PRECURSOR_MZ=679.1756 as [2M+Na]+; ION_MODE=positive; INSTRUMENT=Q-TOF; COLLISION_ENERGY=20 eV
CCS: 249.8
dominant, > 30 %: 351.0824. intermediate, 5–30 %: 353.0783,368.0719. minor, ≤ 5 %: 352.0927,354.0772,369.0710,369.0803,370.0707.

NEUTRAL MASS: 328.0915
FORMULA: C14H20N2O3S2
PRECURSOR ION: C28H40N4NaO6S4+
